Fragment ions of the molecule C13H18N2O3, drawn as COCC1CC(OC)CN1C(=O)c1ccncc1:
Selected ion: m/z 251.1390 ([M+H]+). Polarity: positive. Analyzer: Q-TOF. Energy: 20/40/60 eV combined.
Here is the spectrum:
- 68.0495 -> 2 (C4H6N+)
- 78.0338 -> 3 (C5H4N+)
- 79.0417 -> 44 (C5H5N+)
- 80.0494 -> 27 (C5H6N+)
- 93.0574 -> 4 (C6H7N+)
- 100.0760 -> 3 (C5H10NO+)
- 106.0289 -> 4 (C6H4NO+)
- 107.0368 -> 4 (C6H5NO+)
- 108.0442 -> 3 (C6H6NO+)
- 124.0756 -> 2 (C7H10NO+)
- 144.1027 -> 2 (C7H14NO2+)
- 159.0923 -> 9 (C10H11N2+)
- 161.0712 -> 3 (C9H9N2O+)
- 191.1186 -> 13 (C11H15N2O+)
- 219.1126 -> 4 (C12H15N2O2+)
- 251.1395 -> 100 (C13H19N2O3+)
